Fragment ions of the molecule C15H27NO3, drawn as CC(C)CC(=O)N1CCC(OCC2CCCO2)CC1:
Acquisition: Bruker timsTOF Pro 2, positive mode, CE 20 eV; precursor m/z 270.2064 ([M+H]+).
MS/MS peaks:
x=84.081 y=100 <C5H10N+> / x=168.139 y=83 <C10H18NO+> / x=186.150 y=21 <C10H20NO2+> / x=270.207 y=92 <C15H28NO3+>
